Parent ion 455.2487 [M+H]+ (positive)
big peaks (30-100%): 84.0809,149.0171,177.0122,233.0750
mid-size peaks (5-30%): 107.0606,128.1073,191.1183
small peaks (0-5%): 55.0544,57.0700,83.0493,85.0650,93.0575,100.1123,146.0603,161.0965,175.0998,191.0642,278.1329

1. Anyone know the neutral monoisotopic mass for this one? 454.2402
2. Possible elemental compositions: C22H33ClF2N6 (-2.0 ppm), C25H34N4O2S (+2.6 ppm), C24H36ClFN2O3 (+3.5 ppm), C21H40ClFN2O3S (-4.0 ppm); 57 CHNOPSFCl formulas within 5 ppm
3. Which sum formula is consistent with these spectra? C25H34N4O2S
4. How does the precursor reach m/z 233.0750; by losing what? C13H22N2O
5. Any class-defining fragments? 57.0700 = butyl cation
6. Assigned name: Tenovin-6
7. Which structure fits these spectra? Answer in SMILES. CN(C)CCCCC(=O)Nc1ccc(NC(=S)NC(=O)c2ccc(C(C)(C)C)cc2)cc1
8. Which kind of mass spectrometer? Orbitrap ID-X
9. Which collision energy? NCE 60%
